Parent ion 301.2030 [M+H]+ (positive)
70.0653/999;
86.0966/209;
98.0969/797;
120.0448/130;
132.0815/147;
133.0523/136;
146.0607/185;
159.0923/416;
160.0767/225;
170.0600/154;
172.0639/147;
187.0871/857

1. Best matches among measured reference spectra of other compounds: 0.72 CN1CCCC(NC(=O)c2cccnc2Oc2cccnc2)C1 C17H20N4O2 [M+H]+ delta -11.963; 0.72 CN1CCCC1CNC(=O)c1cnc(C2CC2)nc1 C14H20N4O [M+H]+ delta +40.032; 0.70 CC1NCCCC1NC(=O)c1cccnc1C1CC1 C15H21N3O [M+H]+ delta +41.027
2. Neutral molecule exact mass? 300.1950
3. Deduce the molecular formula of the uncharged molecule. C17H24N4O
4. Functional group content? methoxy; secondary amine; tertiary amine; benzene ring; pyrazole
5. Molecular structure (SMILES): COc1ccccc1-n1nccc1CNCC1(N(C)C)CC1
6. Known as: 1-[({[1-(2-methoxyphenyl)-1H-pyrazol-5-yl]methyl}amino)methyl]-N,N-dimethylcyclopropan-1-amine
7. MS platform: Bruker timsTOF Pro 2
8. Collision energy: 40 eV
9. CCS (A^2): 167.3
